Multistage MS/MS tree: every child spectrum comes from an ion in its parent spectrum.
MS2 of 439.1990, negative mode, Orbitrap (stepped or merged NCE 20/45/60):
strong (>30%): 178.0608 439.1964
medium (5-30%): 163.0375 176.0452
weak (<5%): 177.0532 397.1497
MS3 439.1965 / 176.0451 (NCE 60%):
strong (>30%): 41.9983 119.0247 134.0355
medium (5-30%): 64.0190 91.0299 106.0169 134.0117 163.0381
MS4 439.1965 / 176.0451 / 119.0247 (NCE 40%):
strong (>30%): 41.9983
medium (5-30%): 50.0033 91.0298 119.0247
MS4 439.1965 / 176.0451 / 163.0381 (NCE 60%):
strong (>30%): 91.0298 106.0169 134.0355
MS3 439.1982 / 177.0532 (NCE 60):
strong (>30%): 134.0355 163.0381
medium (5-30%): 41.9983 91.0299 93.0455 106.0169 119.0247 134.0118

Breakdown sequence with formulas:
C23H27N4O5-, minus C15H20NO3 gives C8H7N3O2-
1. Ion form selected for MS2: [M-H]-
2. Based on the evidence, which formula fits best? C23H28N4O5
3. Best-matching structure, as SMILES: CCCCOC(=O)c1ccc(NC(=O)c2cc3c(=O)n(C)c(=O)n(C)c3n2CCC)cc1
